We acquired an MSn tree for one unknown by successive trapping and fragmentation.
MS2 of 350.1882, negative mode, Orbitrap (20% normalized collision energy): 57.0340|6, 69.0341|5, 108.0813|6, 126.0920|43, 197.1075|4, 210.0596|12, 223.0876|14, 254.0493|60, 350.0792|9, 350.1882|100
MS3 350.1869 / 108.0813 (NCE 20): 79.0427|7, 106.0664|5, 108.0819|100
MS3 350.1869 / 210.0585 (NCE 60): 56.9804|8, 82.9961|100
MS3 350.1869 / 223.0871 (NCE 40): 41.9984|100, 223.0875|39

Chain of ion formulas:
C21H24N3O2-, minus C14H14N2O2 gives C7H10N-
C21H24N3O2-, minus C7H13NO gives C14H11N2O-
adduct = [M-H]-
formula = C21H25N3O2
smiles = C1CC2(C1)CN(C(=O)Nc1cc(Cc3ccccn3)ccc1C)CCO2
